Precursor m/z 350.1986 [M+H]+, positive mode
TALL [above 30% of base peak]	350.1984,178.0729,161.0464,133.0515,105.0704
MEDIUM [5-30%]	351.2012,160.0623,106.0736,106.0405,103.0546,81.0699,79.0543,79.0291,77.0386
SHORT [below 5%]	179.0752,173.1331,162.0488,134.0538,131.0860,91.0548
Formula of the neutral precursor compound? C20H23N5O. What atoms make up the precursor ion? C20H24N5O+. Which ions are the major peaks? 161.0464 C7H5N4O+, 133.0515 C6H5N4+, 105.0704 C8H9+. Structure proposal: n1cccn2nc(CC(=O)NCC3(c4cccc(C)c4)CCCC3)nc12. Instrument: Bruker timsTOF Pro 2. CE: 20/40/60 eV combined. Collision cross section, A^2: 187.7.
